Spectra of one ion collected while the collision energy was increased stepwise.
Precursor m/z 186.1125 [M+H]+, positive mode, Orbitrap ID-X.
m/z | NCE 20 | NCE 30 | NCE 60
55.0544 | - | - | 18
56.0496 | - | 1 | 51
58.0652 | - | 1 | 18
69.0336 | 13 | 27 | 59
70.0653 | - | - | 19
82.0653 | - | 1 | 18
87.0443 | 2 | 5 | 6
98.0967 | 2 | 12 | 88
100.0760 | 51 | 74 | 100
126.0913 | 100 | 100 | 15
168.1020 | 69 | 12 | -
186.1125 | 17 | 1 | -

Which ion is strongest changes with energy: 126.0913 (C7H12NO+) at the low end, 100.0760 (C5H10NO+) at the high end.
1. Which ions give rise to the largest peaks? 168.1020 C9H14NO2+; 126.0913 C7H12NO+; 100.0760 C5H10NO+; 98.0967 C6H12N+; 82.0653 C5H8N+; 70.0653 C4H8N+; 69.0336 C4H5O+; 58.0652 C3H8N+
2. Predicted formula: C9H15NO3
3. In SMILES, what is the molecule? CC(CC(=O)O)N1CCCCC1=O
